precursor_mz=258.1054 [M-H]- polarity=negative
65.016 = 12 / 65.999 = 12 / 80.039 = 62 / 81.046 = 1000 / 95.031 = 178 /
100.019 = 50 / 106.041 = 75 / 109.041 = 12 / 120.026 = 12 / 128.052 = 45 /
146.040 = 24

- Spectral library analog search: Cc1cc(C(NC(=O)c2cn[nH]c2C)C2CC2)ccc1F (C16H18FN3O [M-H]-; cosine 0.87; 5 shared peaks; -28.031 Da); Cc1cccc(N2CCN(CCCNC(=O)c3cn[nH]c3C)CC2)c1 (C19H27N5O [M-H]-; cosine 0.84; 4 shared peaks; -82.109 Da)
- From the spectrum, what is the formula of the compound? C14H14FN3O
- Connectivity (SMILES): c1cc(C2(NC(=O)c3cn[nH]c3C)CC2)ccc1F
- What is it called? N-[1-(4-fluorophenyl)cyclopropyl]-5-methyl-1H-pyrazole-4-carboxamide
- Instrument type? Bruker timsTOF Pro 2
- Energy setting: 60 eV
- Collision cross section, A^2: 165.2
